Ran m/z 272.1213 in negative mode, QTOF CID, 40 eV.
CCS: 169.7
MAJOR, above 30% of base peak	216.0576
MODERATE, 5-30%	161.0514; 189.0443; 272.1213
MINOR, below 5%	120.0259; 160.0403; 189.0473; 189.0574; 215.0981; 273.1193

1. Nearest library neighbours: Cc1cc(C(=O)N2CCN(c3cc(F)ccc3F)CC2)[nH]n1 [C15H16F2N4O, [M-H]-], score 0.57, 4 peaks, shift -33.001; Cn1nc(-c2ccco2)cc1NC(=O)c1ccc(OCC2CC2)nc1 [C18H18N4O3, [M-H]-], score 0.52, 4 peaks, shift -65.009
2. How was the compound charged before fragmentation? [M-H]-
3. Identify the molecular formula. C15H16FN3O
4. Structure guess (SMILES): CC1(C)CN(C(=O)c2cc(-c3ccccc3F)n[nH]2)C1
5. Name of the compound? 5-(3,3-dimethylazetidine-1-carbonyl)-3-(2-fluorophenyl)-1H-pyrazole
